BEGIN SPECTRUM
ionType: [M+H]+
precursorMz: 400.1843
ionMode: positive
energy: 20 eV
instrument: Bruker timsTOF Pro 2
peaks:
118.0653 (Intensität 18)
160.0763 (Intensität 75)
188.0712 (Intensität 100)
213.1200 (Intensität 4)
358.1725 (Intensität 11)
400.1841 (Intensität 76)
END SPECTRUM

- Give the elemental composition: C22H23F2N3O2
- Record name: 1-[(2S)-2-[4-(3,4-difluorophenyl)-1,4-diazepane-1-carbonyl]-2,3-dihydro-1H-indol-1-yl]ethan-1-one
- Give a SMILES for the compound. CC(=O)N1c2ccccc2CC1C(=O)N1CCCN(c2ccc(F)c(F)c2)CC1
